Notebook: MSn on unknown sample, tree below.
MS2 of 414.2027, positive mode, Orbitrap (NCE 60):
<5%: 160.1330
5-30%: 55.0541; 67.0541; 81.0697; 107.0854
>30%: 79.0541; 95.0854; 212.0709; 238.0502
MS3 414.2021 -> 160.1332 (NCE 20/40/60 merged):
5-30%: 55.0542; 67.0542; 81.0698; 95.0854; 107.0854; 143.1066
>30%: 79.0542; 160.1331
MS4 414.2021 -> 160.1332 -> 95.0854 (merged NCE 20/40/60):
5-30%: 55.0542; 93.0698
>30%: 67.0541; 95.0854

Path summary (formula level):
C22H28N3O5+ -(C14H10N2O3)-> C8H18NO2+ -(CH7NO2)-> C7H11+
{"adduct": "[M+H]+", "formula": "C22H27N3O5", "smiles": "NC(=O)c1ccccc1Oc1ccc(NC(=O)NC(CCO)C2CCOCC2)cc1"}
